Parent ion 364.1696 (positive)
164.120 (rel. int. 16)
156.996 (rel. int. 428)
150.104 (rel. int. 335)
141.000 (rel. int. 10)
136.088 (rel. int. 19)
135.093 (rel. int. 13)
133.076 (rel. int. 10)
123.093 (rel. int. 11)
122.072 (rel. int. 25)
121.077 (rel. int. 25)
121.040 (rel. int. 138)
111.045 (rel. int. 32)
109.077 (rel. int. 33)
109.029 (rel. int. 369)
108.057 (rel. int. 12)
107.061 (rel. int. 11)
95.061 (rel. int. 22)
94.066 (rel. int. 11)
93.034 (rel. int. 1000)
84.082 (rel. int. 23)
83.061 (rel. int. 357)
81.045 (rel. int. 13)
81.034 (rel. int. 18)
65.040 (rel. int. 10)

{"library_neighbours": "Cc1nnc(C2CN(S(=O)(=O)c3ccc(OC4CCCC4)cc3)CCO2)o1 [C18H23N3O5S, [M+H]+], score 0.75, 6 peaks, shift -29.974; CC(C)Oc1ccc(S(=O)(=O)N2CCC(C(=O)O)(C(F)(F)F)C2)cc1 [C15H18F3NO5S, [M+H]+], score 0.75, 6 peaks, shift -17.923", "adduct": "[M+H]+", "candidate_formulas": "C18H25N3O3S (+1.8 ppm), C19H18FN7 (+4.3 ppm), C11H26FN3O9 (-8.2 ppm), C16H24F3N3OS (+8.6 ppm), C15H21N7O4 (-8.8 ppm); 65 CHNOPSFCl formulas within 10 ppm", "formula": "C18H25N3O3S", "fragments": "156.996 C6H5O3S+, 93.034 C6H5O+, 83.061 C4H7N2+", "diagnostic_ions": "84.082 = tetrahydropyridinium (piperidine type)", "smiles": "CC(C)Oc1ccc(S(=O)(=O)N2CCCCC2c2ccnn2C)cc1", "instrument": "Bruker timsTOF Pro 2", "collision_energy": "60 eV", "ccs": "190.2"}
